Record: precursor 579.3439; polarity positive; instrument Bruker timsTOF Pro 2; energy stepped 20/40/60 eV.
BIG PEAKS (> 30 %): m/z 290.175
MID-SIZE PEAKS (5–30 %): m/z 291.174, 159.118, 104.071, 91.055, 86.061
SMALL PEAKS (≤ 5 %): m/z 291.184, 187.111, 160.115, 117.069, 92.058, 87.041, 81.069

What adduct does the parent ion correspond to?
[2M+H]+
What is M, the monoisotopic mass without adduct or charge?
289.1678
Formula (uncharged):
C17H23NO3
For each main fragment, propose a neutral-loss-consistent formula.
290.175 C17H24NO3+; 159.118 C12H15+; 104.071 C4H10NO2+; 91.055 C7H7+; 86.061 C4H8NO+
Q: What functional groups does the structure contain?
carboxylic acid; amide; benzene ring
Proposed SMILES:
O=C(O)CCCNC(=O)C1CCC(c2ccccc2)CC1
